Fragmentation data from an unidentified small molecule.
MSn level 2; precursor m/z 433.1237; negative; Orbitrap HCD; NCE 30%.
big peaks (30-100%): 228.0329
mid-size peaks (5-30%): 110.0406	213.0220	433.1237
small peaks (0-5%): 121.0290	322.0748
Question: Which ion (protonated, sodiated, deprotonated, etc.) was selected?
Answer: [M-H]-
Question: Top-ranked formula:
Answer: C21H23FN2O5S
Question: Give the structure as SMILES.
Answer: CCOC(=O)c1cccc(S(=O)(=O)N2CCC(C(=O)Nc3ccc(F)cc3)CC2)c1
